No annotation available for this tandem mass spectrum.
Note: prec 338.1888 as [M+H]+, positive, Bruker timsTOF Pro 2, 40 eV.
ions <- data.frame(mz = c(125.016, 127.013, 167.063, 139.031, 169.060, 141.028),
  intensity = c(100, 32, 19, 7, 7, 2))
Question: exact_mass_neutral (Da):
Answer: 337.1809
Question: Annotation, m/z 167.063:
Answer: C10H12Cl+
Question: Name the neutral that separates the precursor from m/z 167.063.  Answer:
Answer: C9H17NO2
Question: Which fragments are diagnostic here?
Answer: 125.016 = chlorobenzyl
Question: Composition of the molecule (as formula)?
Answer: C19H28ClNO2
Question: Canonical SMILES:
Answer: c1(CC(C)(C)C(=O)N2CCC(O)(CCC)CC2)cccc(Cl)c1
